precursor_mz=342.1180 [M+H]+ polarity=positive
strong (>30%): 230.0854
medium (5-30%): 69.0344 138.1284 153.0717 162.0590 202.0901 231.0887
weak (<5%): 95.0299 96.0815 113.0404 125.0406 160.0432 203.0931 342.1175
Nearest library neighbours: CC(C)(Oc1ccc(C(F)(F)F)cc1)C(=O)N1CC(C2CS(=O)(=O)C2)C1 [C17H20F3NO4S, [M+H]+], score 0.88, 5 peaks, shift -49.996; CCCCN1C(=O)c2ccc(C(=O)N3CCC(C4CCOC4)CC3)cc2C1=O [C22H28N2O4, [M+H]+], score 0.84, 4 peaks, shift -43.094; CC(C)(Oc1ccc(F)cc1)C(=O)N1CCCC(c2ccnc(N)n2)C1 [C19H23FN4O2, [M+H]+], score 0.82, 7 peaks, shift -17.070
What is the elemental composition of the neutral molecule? C16H20FNO4S
List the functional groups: amide, sulfone, benzene ring, pyrrolidine, aryl fluoride
Substance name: (3aR,6aS)-5-[2-(4-fluorophenoxy)-2-methylpropanoyl]-hexahydro-1H-2lambda6-thieno[3,4-c]pyrrole-2,2-dione
SMILES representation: CC(C)(Oc1ccc(F)cc1)C(=O)N1CC2CS(=O)(=O)CC2C1
Instrument: Bruker timsTOF Pro 2
Collision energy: stepped 20/40/60 eV
Collision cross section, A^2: 175.7
